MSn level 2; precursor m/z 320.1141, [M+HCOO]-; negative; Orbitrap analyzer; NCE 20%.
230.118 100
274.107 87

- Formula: C15H17NO4
- Formula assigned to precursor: C16H18NO6-
- Structure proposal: CC(O)C=CC1OC(=O)CC1Nc1ccc(C=O)cc1
- Name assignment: Obscurolide A2
